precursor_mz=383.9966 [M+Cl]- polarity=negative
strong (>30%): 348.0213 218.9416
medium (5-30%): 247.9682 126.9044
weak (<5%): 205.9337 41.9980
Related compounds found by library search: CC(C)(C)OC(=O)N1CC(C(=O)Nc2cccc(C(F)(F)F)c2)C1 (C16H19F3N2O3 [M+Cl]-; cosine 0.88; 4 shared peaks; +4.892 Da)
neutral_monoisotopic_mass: 349.0287
Formula: C11H16IN3O2
Formula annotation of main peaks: 348.0213 C11H15IN3O2-, 247.9682 C6H7IN3-, 218.9416 C5H4IN2-, 126.9044 I-, 41.9980 CNO-
What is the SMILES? CC(C)(C)OC(=O)N1CCc2nc(I)[nH]c2C1
Which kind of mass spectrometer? Orbitrap ID-X
Which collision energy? merged NCE 15/20/60
